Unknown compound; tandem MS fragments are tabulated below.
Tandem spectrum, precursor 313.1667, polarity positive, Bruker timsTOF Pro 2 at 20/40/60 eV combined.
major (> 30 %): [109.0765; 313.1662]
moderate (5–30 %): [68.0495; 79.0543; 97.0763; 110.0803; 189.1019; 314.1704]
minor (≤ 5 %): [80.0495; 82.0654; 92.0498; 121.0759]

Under [M+H]+, neutral M equals 313.1667 - 1.0073 = 312.1594 Da.
Of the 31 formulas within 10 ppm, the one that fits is C17H20N4O2 (+2.6 ppm, RDBE 10).
Going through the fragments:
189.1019 C11H13N2O+, loss of C6H8N2O
109.0765 C6H9N2+, loss of C11H12N2O2
97.0763 C5H9N2+, loss of C12H12N2O2
80.0495 C5H6N+, loss of C12H15N3O2
79.0543 C6H7+, loss of C11H14N4O2
68.0495 C4H6N+, loss of C13H15N3O2
We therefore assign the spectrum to C1(=O)CCCN1c1ccc(NC(=O)Cn2nc(C)cc2C)cc1, a compound of formula C17H20N4O2.
